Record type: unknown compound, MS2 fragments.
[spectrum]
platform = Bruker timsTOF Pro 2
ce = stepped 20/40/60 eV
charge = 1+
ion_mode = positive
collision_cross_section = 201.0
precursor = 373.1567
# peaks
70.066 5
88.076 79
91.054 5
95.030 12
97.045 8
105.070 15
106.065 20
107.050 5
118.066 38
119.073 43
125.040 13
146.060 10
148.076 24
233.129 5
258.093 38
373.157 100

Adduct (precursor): [M+H]+. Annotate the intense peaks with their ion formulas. 258.093 C15H13FNO2+; 148.076 C9H10NO+; 146.060 C9H8NO+; 125.040 C7H6FO+; 119.073 C8H9N+; 106.065 C7H8N+; 95.030 C6H4F+; 88.076 C4H10NO+. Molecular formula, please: C20H21FN2O4. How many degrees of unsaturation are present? 11. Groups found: amide, benzene ring, morpholine, aryl fluoride. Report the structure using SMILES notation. O=C(COc1ccc(F)cc1)Nc1ccc(CC(=O)N2CCOCC2)cc1. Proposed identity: 2-(4-fluorophenoxy)-N-{4-[2-(morpholin-4-yl)-2-oxoethyl]phenyl}acetamide.
